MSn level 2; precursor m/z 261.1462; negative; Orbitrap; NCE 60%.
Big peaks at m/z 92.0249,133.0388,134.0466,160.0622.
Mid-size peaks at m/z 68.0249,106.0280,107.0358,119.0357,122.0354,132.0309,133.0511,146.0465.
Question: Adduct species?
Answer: [M-H]-
Question: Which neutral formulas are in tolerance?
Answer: C7H18F4N6 (+2.2 ppm), C12H18N6O (-2.8 ppm), C14H27ClS (+4.9 ppm); 7 CHNOPSFCl formulas within 5 ppm
Question: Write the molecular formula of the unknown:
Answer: C12H18N6O
Question: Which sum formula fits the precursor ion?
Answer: C12H17N6O-
Question: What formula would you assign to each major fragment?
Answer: 160.0622 C7H6N5-; 146.0465 C6H4N5-; 134.0466 C5H4N5-; 133.0511 C6H5N4-; 133.0388 C5H3N5-; 132.0309 C5H2N5-; 119.0357 C5H3N4-
Question: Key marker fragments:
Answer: 134.0466 = deprotonated adenine
Question: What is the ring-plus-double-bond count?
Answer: 7
Question: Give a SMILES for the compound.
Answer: [nH]1cnc2ncnc(NC(C)C(=O)NC(C)(C)C)c12
